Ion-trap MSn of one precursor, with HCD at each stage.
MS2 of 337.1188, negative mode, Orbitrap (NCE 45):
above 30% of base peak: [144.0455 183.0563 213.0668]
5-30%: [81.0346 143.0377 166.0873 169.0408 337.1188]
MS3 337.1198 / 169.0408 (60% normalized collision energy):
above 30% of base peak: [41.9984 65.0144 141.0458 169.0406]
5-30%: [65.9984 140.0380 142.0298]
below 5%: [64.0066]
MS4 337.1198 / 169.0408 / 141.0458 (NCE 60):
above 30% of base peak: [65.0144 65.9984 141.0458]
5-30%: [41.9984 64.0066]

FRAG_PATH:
C19H17N2O4-, minus C9H12O3 gives C10H5N2O-, minus CO gives C9H5N2-
Give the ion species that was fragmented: [M-H]-
What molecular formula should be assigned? C19H18N2O4
Structure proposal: Cc1ccc(C2COCCN2C(=O)c2c[nH]c(=O)c3ccccc23)o1
